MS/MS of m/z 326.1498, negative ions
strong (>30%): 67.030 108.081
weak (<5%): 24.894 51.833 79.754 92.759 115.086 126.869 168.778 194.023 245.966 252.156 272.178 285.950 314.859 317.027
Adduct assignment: [M-H]-. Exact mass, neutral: 327.1583. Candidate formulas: C16H23F2N3S (-3.1 ppm), C18H21N3O3 (-3.7 ppm), C15H31Cl2NS (+5.0 ppm), C13H24F3N3OS (-6.5 ppm); 35 CHNOPSFCl formulas within 10 ppm. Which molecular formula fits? C18H21N3O3. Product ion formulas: 108.081 C7H10N-, 67.030 C3H3N2-. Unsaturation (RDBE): 10. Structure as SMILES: CC(C(=O)O)c1cccc(NC(=O)c2ccnn2C2CCCC2)c1. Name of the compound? 2-[3-(1-cyclopentyl-1H-pyrazole-5-amido)phenyl]propanoic acid. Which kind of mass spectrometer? Bruker timsTOF Pro 2. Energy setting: 60 eV. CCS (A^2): 205.8.
